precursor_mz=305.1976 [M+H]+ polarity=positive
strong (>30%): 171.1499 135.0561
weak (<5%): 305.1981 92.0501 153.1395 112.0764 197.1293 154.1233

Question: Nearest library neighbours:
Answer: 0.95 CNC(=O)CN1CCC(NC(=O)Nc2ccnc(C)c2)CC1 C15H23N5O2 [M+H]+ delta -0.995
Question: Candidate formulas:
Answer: C16H24N4O2 (+1.3 ppm), C16H32OS2 (+2.8 ppm), C11H24F4N4O (+5.6 ppm), C9H21FN10O (+6.4 ppm); 12 CHNOPSFCl formulas within 10 ppm
Question: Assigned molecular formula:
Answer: C16H24N4O2
Question: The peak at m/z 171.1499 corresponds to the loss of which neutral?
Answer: C7H6N2O
Question: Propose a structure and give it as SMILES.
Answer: C(=O)(NCCC)C1CCCN(C(=O)NCc2ccccn2)C1
Question: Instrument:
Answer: Bruker timsTOF Pro 2
Question: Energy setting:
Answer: 20 eV
Question: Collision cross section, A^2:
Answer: 173.0
